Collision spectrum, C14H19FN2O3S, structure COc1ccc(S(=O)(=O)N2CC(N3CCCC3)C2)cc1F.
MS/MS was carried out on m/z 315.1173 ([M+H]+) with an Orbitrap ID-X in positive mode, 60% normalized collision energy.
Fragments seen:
55.054(6)
56.049(11)
69.057(8)
70.065(5)
77.038(12)
84.081(65)
95.049(11)
96.081(7)
97.045(8)
97.088(14)
98.096(41)
105.045(4)
110.016(8)
110.096(75)
113.040(10)
123.035(13)
141.035(66)
143.050(26)
153.046(100)
189.002(35)
